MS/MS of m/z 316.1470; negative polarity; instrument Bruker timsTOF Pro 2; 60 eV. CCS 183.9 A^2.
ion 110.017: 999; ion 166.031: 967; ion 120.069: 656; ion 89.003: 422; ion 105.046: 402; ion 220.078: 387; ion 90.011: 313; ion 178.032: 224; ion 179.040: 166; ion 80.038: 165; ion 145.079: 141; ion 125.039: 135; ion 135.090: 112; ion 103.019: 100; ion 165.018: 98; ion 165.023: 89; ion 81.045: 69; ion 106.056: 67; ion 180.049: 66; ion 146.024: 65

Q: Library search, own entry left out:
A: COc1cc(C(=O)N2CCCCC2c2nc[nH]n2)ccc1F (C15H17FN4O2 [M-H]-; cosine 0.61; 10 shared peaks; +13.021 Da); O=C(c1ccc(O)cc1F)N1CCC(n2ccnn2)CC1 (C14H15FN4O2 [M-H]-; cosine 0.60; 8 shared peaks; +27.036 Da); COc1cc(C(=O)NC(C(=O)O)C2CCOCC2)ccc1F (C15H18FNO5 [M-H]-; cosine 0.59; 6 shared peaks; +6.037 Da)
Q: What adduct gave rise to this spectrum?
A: [M-H]-
Q: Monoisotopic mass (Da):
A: 317.1540
Q: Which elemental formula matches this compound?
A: C17H20FN3O2
Q: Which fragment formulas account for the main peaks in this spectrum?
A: 166.031 C8H5FNO2-; 120.069 C7H8N2-; 89.003 C6HO-
Q: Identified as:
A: 1-(4-fluoro-3-methoxybenzoyl)-4-[(1H-imidazol-2-yl)methyl]piperidine
Q: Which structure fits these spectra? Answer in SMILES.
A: COc1cc(C(=O)N2CCC(Cc3ncc[nH]3)CC2)ccc1F
